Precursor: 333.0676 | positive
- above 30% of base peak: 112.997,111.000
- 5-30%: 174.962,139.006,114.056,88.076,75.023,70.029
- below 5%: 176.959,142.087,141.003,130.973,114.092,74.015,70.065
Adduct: [M+H]+
Formula: C13H17ClN2O4S
Smiles: O1CCN(C(=O)CCNS(=O)(=O)c2ccccc2Cl)CC1
Instrument: Bruker timsTOF Pro 2
Collision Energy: 60 eV
Ccs: 170.0
